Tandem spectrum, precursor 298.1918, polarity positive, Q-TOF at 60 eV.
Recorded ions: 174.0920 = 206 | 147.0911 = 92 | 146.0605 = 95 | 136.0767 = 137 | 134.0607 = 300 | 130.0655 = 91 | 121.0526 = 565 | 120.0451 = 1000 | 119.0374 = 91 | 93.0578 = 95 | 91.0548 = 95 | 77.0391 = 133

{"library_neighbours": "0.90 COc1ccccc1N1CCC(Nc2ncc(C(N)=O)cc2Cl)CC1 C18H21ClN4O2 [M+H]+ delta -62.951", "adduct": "[M+H]+", "formula": "C18H23N3O", "precursor_ion": "C18H24N3O+", "smiles": "COc1ccccc1N1CCC(Nc2cc(C)ccn2)CC1", "name": "N-[1-(2-methoxyphenyl)piperidin-4-yl]-4-methylpyridin-2-amine"}
